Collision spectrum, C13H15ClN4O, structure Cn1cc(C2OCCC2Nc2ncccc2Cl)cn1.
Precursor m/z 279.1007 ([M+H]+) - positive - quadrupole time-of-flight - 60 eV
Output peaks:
| m/z | Int. | Ion |
| ----- | ----- | ----- |
| 76.019 | 24 | C5H2N+ |
| 77.039 | 17 |  |
| 80.050 | 21 | C5H6N+ |
| 93.045 | 13 | C5H5N2+ |
| 95.061 | 100 | C5H7N2+ |
| 105.045 | 26 | C6H5N2+ |
| 111.996 | 100 | C5H3ClN+ |
| 118.053 | 30 | C7H6N2+ |
| 129.022 | 13 | C5H6ClN2+ |
| 141.022 | 29 | C6H6ClN2+ |
| 191.039 | 14 |  |
| 204.033 | 49 | C10H7ClN3+ |
CCS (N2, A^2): 161.3
